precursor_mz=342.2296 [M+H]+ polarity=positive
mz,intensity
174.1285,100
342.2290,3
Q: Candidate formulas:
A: C16H28FN5O2 (-1.1 ppm), C19H27N5O (+2.2 ppm), C15H32FNO6 (+2.8 ppm), C16H33F2NO2S (+6.8 ppm); 17 CHNOPSFCl formulas within 10 ppm
Q: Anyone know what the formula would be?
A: C19H27N5O
Q: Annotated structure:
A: C1CN(Cc2nnnn2CC2CCOCC2)CC1(C)c1ccccc1
Q: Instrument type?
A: Bruker timsTOF Pro 2
Q: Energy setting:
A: 20 eV
Q: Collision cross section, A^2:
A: 187.8
